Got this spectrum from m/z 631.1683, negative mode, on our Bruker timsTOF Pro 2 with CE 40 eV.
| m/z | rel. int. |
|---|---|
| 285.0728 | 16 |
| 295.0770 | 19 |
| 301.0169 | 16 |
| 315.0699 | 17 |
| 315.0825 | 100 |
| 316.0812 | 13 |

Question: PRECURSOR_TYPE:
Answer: [2M-H]-
Question: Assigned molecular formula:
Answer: C13H17FN2O4S
